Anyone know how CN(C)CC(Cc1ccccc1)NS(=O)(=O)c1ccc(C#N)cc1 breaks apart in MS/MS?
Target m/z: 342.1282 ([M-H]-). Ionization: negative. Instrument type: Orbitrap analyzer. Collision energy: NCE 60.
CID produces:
63.9620 <0.03>;
64.9698 <0.03>;
91.0548 <0.03>;
102.0344 <1.00>;
116.0501 <0.07>;
117.0453 <0.13>;
118.0294 <0.77>;
146.0242 <0.05>;
165.9962 <0.26>
